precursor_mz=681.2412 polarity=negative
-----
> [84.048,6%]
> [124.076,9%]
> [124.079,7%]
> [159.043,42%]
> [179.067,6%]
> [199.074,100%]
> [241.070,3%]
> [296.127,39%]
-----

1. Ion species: [2M-H]-
2. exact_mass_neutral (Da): 341.1239
3. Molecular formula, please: C17H18F3NO3
4. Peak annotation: 296.127 C16H17F3NO-; 199.074 C11H10F3-; 124.076 C7H10NO-
5. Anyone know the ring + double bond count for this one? 8
6. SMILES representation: O=C(O)C1(C(=O)N2CCCC(c3cccc(C(F)(F)F)c3)C2)CC1
7. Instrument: Bruker timsTOF Pro 2
8. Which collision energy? 60 eV
9. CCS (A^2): 249.7
